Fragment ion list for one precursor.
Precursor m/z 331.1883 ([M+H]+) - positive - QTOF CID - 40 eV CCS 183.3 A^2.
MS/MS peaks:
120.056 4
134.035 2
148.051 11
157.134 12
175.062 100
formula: C16H22N6O2
name: 1'-methyl-4-{6-methyl-octahydro-2H-pyrido[4,3-b][1,4]oxazine-4-carbonyl}-1H,1'H-3,4'-bipyrazole
smiles: CN1CCC2OCCN(C(=O)c3c[nH]nc3-c3cnn(C)c3)C2C1
